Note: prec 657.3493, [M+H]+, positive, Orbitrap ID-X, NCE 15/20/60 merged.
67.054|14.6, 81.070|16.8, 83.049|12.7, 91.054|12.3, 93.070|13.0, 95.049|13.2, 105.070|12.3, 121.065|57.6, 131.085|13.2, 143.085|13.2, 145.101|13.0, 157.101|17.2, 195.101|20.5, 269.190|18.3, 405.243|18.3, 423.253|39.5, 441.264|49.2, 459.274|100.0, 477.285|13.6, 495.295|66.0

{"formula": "C33H52O13", "precursor_ion": "C33H53O13+", "fragments": "495.295 C27H43O8+; 459.274 C27H39O6+; 441.264 C27H37O5+; 423.253 C27H35O4+; 269.190 C19H25O+; 195.101 C11H15O3+; 157.101 C12H13+; 121.065 C8H9O+", "class": "Steroidal glycosides", "smiles": "CC(O)(C(=O)C1CC1(CO)COC1OC(CO)C(O)C(O)C1O)C1C(O)CC2C3CC=C4CC(O)CC(O)C4(C)C3C(O)CC21C"}
